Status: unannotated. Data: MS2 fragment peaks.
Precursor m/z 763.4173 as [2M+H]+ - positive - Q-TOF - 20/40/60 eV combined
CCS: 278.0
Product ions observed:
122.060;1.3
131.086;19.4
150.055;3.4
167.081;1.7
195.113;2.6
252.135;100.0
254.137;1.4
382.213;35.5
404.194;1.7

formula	C22H27N3O3
smiles	CCCNC(=O)Nc1cccc(OCC(=O)NC2CCCc3ccccc32)c1
name	2-{3-[(propylcarbamoyl)amino]phenoxy}-N-(1,2,3,4-tetrahydronaphthalen-1-yl)acetamide
